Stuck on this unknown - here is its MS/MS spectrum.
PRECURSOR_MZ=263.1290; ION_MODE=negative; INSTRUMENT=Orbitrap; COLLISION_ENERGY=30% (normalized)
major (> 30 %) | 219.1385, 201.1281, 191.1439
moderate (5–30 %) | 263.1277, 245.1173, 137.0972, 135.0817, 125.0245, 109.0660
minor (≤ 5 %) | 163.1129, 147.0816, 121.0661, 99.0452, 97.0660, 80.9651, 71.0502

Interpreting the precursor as [M-H]- gives M = 263.1290 + 1.0073, i.e. 264.1363 Da.
Tolerance 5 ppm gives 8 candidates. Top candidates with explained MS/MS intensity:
C15H20O4 +0.4 ppm, 99%
C13H22F2OS +1.3 ppm, 71%
C10H21ClN4O2 +3.7 ppm, 45%
C12H21FO5 -3.9 ppm, 16%
C9H21N4O3P +4.4 ppm, 99%
Fragment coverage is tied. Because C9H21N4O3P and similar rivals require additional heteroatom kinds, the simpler C15H20O4 is chosen (+0.4 ppm; RDBE 6).
Annotated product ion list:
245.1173 C15H17O3-, loss of water (H2O)
219.1385 C14H19O2-, loss of carbon dioxide (CO2)
201.1281 C14H17O-, loss of CH2O3
191.1439 C13H19O-, loss of C2O3
Putative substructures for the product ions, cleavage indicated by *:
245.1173 *C12CC(C)=CCCC(C)C(=O)CC1=C(C)C(=O)O2
219.1385 *C(C)=C1CC(=O)C(C)CCC=C(C)CC1(*)O
Top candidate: (9E)-11a-hydroxy-3,6,10-trimethyl-6,7,8,11-tetrahydro-4H-cyclodeca[b]furan-2,5-dione, C15H20O4, SMILES CC1=CCCC(C)C(=O)CC2=C(C)C(=O)OC2(O)C1
What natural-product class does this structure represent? Terpenoids / Sesquiterpenoids / Germacrane sesquiterpenoids
